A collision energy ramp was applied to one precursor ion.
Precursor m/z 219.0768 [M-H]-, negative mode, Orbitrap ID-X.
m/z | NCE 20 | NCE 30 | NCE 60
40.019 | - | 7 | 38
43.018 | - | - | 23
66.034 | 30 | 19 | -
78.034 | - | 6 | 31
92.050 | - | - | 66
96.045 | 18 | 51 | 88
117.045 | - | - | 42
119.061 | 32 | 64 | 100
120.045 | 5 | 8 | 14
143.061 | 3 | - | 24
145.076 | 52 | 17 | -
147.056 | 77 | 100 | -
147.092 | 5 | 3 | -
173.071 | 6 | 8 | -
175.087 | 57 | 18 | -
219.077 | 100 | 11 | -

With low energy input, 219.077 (C11H11N2O3-) is the prominent product ion; with high energy input, 119.061 (C7H7N2-) is.
- Which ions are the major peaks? 175.087 C10H11N2O-, 147.056 C8H7N2O-, 145.076 C9H9N2-, 143.061 C9H7N2-, 120.045 C7H6NO-, 119.061 C7H7N2-, 117.045 C7H5N2-, 96.045 C5H6NO-
- Based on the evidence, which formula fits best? C11H12N2O3
- Compound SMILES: O=C(O)C1CCCN1C(=O)c1ccncc1
